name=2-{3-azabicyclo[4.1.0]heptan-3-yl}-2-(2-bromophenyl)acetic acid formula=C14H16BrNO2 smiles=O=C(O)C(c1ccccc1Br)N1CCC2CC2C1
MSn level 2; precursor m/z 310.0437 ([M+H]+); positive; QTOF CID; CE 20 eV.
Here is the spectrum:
81.0707 3 C6H9+
134.0368 6 C8H6O2+
183.9761 3 C7H7BrN+
195.9765 21 C8H7BrN+
212.9554 9 C8H6BrO2+
213.9872 8 C8H9BrNO+
229.9822 2 C8H9BrNO2+
241.9819 89 C9H9BrNO2+
264.0390 5 C13H15BrN+
310.0445 100 C14H17BrNO2+
Ion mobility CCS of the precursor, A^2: 155.4
